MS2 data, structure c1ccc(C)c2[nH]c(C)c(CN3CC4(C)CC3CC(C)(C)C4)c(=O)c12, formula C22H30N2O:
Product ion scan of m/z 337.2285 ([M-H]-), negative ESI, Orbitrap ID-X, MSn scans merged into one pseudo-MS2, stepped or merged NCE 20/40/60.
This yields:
**High (over 30%)** 185.0837 [C12H11NO-]; 337.2272 [C22H29N2O-]
**Mid (5 to 30%)** 184.0757 [C12H10NO-]; 186.0915 [C12H12NO-]
